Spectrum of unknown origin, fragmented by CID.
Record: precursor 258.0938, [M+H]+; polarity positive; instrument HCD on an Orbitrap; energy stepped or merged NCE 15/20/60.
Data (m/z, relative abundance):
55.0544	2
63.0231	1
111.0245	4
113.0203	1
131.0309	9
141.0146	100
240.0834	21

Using [M+H]+, the arithmetic 258.0938 - 1.0073 gives 257.0865 Da for M.
11 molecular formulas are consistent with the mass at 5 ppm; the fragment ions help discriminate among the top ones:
C12H13F2NO3 +0.7 ppm, 100%
C7H19N3O3S2 -1.0 ppm, 90%
C15H15NOS -3.5 ppm, 17%
C9H14F3NO4 -3.8 ppm, 23%
C6H14F2N5O2P +4.7 ppm, 80%
C12H13F2NO3 (+0.7 ppm, RDBE 6) gives the best fit to the product ions.
Key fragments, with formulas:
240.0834 C12H12F2NO2+, loss of water (H2O)
141.0146 C7H3F2O+, loss of C5H11NO2
Match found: C12H13F2NO3 / O=C(O)CCCCNC(=O)c1cc(F)ccc1F
